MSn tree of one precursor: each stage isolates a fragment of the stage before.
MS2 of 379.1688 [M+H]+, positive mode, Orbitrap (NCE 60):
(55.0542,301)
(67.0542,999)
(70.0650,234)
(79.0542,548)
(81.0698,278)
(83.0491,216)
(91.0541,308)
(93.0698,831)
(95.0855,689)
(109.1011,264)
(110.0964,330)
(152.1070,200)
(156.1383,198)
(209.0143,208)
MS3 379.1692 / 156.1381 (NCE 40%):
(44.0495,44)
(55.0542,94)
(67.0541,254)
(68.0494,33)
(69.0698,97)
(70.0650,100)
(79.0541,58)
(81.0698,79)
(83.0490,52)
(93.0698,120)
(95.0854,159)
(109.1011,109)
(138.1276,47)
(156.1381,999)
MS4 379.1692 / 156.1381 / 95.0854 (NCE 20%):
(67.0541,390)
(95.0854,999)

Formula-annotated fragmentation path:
C19H27N2O4S+, minus C10H9NO3S gives C9H18NO+, minus C2H7NO gives C7H11+
{"formula": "C19H26N2O4S", "smiles": "CSc1cc2c(cc1NC(=O)N1CCC(C3CCOCC3)C1)OCCO2"}
